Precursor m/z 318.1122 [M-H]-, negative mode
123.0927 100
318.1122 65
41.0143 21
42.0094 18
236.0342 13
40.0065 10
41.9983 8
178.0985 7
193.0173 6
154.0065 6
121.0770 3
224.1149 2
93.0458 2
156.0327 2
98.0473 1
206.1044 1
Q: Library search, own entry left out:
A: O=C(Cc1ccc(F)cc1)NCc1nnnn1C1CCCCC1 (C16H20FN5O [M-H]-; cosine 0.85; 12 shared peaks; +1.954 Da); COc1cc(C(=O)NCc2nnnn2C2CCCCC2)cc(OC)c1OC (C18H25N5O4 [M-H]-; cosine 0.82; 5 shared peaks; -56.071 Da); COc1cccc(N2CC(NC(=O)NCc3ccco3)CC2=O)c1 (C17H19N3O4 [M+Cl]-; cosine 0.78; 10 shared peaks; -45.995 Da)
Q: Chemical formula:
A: C15H18ClN5O
Q: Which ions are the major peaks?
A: 236.0342 C9H7ClN5O-, 154.0065 C7H5ClNO-, 41.9983 CNO-
Q: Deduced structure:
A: O=C(NCc1nnnn1C1CCCCC1)c1ccccc1Cl
Q: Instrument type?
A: Orbitrap ID-X, MSn scans merged into one pseudo-MS2
Q: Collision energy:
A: NCE 20/30/40/60 merged
